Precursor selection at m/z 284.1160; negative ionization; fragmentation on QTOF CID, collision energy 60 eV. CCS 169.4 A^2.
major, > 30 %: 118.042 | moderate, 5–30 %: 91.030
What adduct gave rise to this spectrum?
[M-H]-
Which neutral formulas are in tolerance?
C14H15N5O2 (+2.5 ppm), C12H20N3O3P (-3.3 ppm), C8H17F2N5O4 (-5.6 ppm), C9H15F4N5O (+7.0 ppm), C11H21F2NO3S (+7.9 ppm); 21 CHNOPSFCl formulas within 10 ppm
Assigned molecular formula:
C14H15N5O2
What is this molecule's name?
3-({[(2S,3S)-2-(3-methyl-1,2,4-oxadiazol-5-yl)oxolan-3-yl]methyl}amino)pyridine-2-carbonitrile
What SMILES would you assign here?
N(CC1CCOC1c1nc(C)no1)c1cccnc1C#N
